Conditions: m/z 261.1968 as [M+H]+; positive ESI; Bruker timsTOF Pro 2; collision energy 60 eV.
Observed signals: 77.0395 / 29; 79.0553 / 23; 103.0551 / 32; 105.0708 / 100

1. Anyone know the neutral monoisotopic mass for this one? 260.1889
2. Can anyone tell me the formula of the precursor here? C16H25N2O+
3. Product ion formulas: 105.0708 C8H9+; 103.0551 C8H7+; 77.0395 C6H5+
4. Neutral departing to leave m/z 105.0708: C8H16N2O
5. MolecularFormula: C16H24N2O
6. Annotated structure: CC(N)C(=O)N(CCc1ccccc1)C1CCCC1
